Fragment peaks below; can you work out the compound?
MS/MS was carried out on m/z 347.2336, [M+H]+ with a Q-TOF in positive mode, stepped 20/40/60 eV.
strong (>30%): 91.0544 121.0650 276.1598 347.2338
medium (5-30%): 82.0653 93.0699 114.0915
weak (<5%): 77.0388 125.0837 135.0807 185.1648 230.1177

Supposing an [M+H]+ ion, M works out to 347.2336 - 1.0073 = 346.2263 Da.
10 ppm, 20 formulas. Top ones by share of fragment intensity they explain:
C13H30N8OS 0.0 ppm, 61%
C20H30N2O3 +2.0 ppm, 99%
C18H32F2N2S +2.6 ppm, 68%
C13H27FN8O2 +6.4 ppm, 62%
C16H26N8O +9.7 ppm, 61%
Note: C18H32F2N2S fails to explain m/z 121.0650, but C20H30N2O3 accounts for it as C8H9O+.
C20H30N2O3 (+2.0 ppm, RDBE 7) gives the best fit to the product ions.
Assign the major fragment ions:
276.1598 C16H22NO3+, loss of pyrrolidine (C4H9N)
121.0650 C8H9O+, loss of C12H22N2O2
114.0915 C6H12NO+, loss of C14H19NO2
93.0699 C7H9+, loss of C13H22N2O3
91.0544 C7H7+, loss of C13H24N2O3; benzyl/tropylium
82.0653 C5H8N+, loss of C15H23NO3
Observed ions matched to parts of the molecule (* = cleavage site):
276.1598 *CC1CC(OC)CN1C(=O)CCc1ccccc1OC
121.0650 *Cc1ccccc1OC
114.0915 *CC1CC(OC)CN1*
93.0699 *Cc1ccccc1*
Structure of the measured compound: 1-[(2S,4S)-4-methoxy-2-[(pyrrolidin-1-yl)methyl]pyrrolidin-1-yl]-3-(2-methoxyphenyl)propan-1-one, C20H30N2O3, COc1ccccc1CCC(=O)N1CC(OC)CC1CN1CCCC1.
Without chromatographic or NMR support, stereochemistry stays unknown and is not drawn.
